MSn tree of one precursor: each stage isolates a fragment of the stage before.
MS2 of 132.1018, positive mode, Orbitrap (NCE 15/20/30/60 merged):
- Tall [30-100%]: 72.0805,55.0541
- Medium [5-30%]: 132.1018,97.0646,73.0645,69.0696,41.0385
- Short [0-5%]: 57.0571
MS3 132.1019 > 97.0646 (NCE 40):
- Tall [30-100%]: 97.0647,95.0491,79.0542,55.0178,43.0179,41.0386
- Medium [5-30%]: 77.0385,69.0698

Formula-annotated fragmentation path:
C6H14NO2+ -(H5NO)-> C6H9O+
Which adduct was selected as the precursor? [M+H]+. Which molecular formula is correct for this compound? C6H13NO2. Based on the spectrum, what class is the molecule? Amino acids, peptides, and analogues. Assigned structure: CC(C)C(N)CC(=O)O.
